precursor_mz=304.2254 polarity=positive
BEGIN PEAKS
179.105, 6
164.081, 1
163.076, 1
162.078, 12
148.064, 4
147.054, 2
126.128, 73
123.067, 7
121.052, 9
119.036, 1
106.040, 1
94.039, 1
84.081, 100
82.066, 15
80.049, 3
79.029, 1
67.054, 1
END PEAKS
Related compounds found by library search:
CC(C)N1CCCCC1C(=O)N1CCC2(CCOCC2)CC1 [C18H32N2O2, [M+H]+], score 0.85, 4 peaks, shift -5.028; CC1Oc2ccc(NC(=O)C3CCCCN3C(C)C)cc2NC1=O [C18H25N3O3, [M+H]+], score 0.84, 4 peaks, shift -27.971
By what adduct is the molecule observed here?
[M+H]+
Mass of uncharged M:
303.2171
Candidate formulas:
C12H26FN7O (-0.5 ppm), C17H28F3N (+2.4 ppm), C15H25N7 (+3.2 ppm), C12H29N7S (-7.9 ppm); 8 CHNOPSFCl formulas within 10 ppm
MolecularFormula:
C15H25N7
Annotate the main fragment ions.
179.105 C7H11N6+, 162.078 C7H8N5+, 126.128 C8H16N+, 84.081 C5H10N+, 82.066 C5H8N+
How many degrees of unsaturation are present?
7
Q: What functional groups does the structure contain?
tertiary amine, piperidine, pyrazole, pyrimidine
Propose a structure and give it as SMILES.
CC(C)N1CCC(N(C)c2nc(N)c3cnn(C)c3n2)CC1
Instrument:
Bruker timsTOF Pro 2
CE:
60 eV
Collision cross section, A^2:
170.7
